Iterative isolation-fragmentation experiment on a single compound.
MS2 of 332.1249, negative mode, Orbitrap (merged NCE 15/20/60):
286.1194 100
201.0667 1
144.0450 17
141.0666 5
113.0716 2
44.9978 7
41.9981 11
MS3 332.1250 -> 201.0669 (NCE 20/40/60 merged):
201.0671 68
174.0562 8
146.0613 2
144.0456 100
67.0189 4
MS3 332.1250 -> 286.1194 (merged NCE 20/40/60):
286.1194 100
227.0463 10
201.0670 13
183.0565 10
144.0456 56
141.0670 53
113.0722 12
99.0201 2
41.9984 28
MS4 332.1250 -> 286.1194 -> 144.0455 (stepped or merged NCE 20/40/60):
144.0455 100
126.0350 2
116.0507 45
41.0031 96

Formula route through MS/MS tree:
C16H18N3O5- -(C5H9NO3)-> C11H9N2O2-
C16H18N3O5- -(CH2O2)-> C15H16N3O3- -(C6H10N2O2)-> C9H6NO-
Which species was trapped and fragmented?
[M+HCOO]-
Suggest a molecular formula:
C15H17N3O3
Proposed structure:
CC(C)NC(=O)CNC(=O)c1ccnc(-c2ccco2)c1
